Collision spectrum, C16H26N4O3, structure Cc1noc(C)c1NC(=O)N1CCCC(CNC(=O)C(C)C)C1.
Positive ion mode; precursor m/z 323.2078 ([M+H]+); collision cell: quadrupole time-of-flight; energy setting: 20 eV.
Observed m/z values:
m/z: 141.1034 185.1657 211.1449 218.1296 236.1398 253.1660 280.2022 323.2084
height: 100 26 52 2 3 3 7 14
ann: [C7H13N2O+] [C10H21N2O+] [C11H19N2O2+] [C12H16N3O+] [C12H18N3O2+] [C12H21N4O2+] - [C16H27N4O3+]
